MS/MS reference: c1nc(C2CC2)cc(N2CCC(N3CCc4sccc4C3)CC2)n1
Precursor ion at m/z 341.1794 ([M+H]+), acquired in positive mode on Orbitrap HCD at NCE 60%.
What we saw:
strong (>30%): 121.0755 [C7H9N2+] 148.0864 [C8H10N3+] 231.1605 [C13H19N4+]
medium (5-30%): 70.0647 [C4H8N+] 162.1021 [C9H12N3+] 178.0680 [C10H12NS+] 202.1337 [C12H16N3+]
weak (<5%): 56.0493 [C3H6N+] 149.0943 [C8H11N3+] 161.0940 [C9H11N3+] 166.0683 [C9H12NS+] 174.1025 [C10H12N3+] 188.1184 [C11H14N3+] 192.0841 [C11H14NS+] 203.1407 [C12H17N3+] 341.1801 [C19H25N4S+]
